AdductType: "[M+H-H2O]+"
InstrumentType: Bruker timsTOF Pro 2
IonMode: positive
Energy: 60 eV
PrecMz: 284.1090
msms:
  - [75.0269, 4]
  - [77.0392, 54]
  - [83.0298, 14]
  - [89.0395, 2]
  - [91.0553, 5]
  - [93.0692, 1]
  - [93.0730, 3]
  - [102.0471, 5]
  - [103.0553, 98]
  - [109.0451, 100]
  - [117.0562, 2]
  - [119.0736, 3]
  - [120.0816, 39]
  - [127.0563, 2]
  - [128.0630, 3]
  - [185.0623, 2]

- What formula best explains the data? C17H16FNO3
- Top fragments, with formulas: 109.0451 C7H6F+
- Best-matching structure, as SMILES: O=C(Cc1ccccc1F)NCC(C(=O)O)c1ccccc1
